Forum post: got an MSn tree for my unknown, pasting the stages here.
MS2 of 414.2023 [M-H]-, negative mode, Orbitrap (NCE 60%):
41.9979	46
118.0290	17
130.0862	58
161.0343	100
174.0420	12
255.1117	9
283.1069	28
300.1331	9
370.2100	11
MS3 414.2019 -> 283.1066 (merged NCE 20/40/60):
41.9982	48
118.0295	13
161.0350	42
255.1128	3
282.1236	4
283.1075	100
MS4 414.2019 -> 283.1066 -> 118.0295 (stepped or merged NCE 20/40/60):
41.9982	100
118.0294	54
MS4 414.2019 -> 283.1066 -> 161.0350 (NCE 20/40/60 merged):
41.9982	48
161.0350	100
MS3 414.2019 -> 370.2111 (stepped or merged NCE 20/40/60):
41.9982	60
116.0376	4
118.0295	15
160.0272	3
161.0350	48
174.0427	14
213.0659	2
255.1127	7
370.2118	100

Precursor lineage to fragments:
C22H28N3O5- -(C6H13NO2)-> C16H15N2O3- -(C9H11NO2)-> C7H4NO-
C22H28N3O5- -(C6H13NO2)-> C16H15N2O3- -(C8H10O)-> C8H5N2O2-
C22H28N3O5- -(CO2)-> C21H28N3O3-
1. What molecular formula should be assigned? C22H29N3O5
2. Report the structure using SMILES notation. CC(C)CC(NC(=O)C1CCC(Cn2c(=O)[nH]c3ccccc3c2=O)CC1)C(=O)O
